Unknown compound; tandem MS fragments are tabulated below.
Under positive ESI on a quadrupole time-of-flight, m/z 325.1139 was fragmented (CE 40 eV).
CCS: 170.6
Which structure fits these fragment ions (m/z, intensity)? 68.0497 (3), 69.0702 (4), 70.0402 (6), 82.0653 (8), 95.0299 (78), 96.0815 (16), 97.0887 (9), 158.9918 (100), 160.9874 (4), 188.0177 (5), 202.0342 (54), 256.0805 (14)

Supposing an [M+H]+ ion, M works out to 325.1139 - 1.0073 = 324.1066 Da.
Taking C14H17FN4O2S from the 63 candidates at 10 ppm (+3.1 ppm error, RDBE 8).
Explained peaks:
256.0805 C12H15FNO2S+, loss of C2H3N3
202.0342 C8H9FNO2S+, loss of C6H9N3
158.9918 C6H4FO2S+, loss of C8H14N4
97.0887 C6H11N+, loss of C8H7FN3O2S
96.0815 C6H10N+, loss of C8H8FN3O2S
95.0299 C6H4F+, loss of C8H14N4O2S
82.0653 C5H8N+, loss of C9H10FN3O2S
Annotated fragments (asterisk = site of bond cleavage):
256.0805 *CC1CCCN(S(=O)(=O)c2cccc(F)c2)C1
158.9918 *S(=O)(=O)c1cccc(F)c1
97.0887 *CC1CCCN(*)C1
96.0815 *CC1CCCN(*)C1
Solution: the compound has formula C14H17FN4O2S and SMILES O=S(=O)(c1cccc(F)c1)N1CCCC(Cn2cncn2)C1.
